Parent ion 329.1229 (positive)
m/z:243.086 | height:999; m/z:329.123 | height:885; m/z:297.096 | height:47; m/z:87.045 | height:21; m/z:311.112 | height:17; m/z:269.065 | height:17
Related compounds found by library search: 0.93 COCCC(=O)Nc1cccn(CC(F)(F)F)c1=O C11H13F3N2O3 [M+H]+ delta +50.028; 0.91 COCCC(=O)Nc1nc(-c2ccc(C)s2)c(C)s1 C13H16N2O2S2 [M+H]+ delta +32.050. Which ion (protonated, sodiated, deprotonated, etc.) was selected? [M+H]+. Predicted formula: C14H15F3N4O2. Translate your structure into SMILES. COCCC(=O)Nc1cc(-c2n[nH]c(C)n2)cc(C(F)(F)F)c1. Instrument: Bruker timsTOF Pro 2. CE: 20 eV. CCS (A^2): 178.6.
